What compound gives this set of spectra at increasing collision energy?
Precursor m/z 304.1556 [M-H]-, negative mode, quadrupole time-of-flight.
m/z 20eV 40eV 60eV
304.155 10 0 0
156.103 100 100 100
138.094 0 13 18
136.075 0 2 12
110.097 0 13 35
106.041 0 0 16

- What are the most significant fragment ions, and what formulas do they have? 156.103 C8H14NO2-, 136.075 C8H10NO-, 110.097 C7H12N-, 106.041 C7H6O-
- From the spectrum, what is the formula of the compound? C17H23NO4
- SMILES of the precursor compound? COc1cccc(CC(=O)N2CCCCC2CCC(=O)O)c1
